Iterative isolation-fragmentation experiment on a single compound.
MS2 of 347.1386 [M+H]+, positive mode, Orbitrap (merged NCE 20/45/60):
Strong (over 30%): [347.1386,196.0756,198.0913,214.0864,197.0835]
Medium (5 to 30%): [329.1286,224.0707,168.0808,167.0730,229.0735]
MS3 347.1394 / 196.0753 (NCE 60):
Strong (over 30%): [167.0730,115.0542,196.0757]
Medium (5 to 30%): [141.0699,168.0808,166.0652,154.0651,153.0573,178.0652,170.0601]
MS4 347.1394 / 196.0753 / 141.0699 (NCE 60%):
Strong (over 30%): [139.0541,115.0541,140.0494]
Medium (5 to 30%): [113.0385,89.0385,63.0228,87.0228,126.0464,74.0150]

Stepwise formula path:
C21H19N2O3+, minus C8H9NO2 gives C13H10NO+, minus C2HNO gives C11H9+
Q: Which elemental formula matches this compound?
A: C21H18N2O3
Q: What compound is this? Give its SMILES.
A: Cc1cccc(O)c1NC(=O)c1cncc(-c2ccc3c(c2)CCO3)c1
